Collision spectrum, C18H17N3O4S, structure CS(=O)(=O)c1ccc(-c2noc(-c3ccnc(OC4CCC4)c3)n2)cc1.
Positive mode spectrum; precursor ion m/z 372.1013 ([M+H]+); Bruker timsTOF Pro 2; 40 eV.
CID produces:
intense (> 30 %): 95.037 [C5H5NO+], 122.024, 318.055 [C14H12N3O4S+]
moderate (5–30 %): 94.029 [C5H4NO+], 239.070, 240.077 [C13H10N3O2+]
faint (≤ 5 %): 66.035 [C4H4N+], 77.026 [C5H3N+], 78.986 [CH3O2S+], 211.076, 223.017 [C9H7N2O3S+]
CCS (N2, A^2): 200.6
